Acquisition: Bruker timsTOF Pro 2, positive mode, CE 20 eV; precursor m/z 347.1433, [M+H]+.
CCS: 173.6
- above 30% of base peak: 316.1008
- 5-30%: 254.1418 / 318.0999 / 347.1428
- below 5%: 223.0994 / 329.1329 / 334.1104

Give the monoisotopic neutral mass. 346.1351. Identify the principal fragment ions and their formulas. 316.1008 C17H18NO3S+, 254.1418 C16H18N2O+. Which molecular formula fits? C18H22N2O3S. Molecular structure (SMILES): O=C(NC)c1ccc(CN(C)c2ccc(S(=O)(=O)CC)cc2)cc1.
